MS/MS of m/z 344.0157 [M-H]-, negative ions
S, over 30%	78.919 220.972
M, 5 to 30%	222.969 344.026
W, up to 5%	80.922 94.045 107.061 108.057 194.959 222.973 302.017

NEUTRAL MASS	345.0225
FORMULA	C14H12BrN5O
PRECURSOR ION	C14H11BrN5O-
DIAGNOSTIC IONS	78.919 = bromide
GROUPS	amide, benzene ring, imidazole, pyrazole, aryl bromide
SMILES	Cn1nccc1NC(=O)c1cn(-c2ccc(Br)cc2)cn1
INSTRUMENT	Bruker timsTOF Pro 2
COLLISION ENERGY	40 eV
CCS	181.5
